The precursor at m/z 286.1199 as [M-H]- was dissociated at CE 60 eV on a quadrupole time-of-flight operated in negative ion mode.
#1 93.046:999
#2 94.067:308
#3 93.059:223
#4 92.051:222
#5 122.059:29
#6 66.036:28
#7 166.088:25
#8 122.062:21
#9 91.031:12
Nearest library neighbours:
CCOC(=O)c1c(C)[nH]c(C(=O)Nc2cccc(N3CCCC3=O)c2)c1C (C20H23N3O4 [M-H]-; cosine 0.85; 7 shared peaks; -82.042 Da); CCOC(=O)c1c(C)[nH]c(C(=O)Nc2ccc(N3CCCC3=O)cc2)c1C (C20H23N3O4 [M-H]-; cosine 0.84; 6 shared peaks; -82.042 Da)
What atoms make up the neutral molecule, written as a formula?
C15H17N3O3
Which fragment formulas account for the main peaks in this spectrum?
94.067 C6H8N-, 93.059 C6H7N-, 93.046 C5H5N2-, 92.051 C6H6N-
Number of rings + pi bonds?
9
What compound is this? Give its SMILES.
C(=O)(OCC)c1c(C)[nH]c(C(=O)Nc2cccnc2)c1C
